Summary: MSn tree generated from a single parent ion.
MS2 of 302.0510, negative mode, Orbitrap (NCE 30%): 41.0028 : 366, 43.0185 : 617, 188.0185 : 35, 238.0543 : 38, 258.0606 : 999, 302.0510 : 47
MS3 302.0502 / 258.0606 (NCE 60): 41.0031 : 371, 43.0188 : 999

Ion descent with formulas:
C12H13FNO5S-, minus CO2 gives C11H13FNO3S-
Ion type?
[M-H]-
Predicted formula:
C12H14FNO5S
What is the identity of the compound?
4-(2-fluoro-3-methylbenzenesulfonyl)morpholine-2-carboxylic acid
Annotation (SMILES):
Cc1cccc(S(=O)(=O)N2CCOC(C(=O)O)C2)c1F
